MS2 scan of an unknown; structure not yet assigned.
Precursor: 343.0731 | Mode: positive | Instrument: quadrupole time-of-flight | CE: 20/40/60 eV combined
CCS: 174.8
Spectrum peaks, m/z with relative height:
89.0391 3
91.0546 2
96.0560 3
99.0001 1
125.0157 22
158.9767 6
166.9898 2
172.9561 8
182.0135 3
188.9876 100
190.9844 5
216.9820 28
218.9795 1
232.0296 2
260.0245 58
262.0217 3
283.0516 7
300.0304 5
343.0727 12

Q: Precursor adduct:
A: [M+H]+
Q: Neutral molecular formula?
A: C14H16Cl2N4O2
Q: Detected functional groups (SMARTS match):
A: ester; methoxy; tertiary amine; benzene ring; aryl chloride
Q: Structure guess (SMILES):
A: COC(=O)C(c1ccc(Cl)c(Cl)c1)N(C)Cc1ncnn1C
